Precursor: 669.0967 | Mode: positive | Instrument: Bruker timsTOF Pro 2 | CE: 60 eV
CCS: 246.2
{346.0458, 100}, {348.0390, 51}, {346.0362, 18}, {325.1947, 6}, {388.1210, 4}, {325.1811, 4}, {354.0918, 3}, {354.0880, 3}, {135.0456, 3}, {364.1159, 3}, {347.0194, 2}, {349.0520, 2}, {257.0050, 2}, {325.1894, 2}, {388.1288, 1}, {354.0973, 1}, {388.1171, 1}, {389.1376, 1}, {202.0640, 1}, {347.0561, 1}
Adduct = [2M+Na]+
Formula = C13H13ClF3NO3
Rdbe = 6
Smiles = O=C(COc1ccc(F)cc1Cl)N1CCC(O)(C(F)F)C1
